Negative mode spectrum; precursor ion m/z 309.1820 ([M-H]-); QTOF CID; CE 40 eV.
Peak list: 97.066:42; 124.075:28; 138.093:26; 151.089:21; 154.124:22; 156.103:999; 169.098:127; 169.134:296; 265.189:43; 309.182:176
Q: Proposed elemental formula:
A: C16H26N2O4
Q: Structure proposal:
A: O=C(O)CCC1CCN(C(=O)CN2CCCCCC2=O)CC1
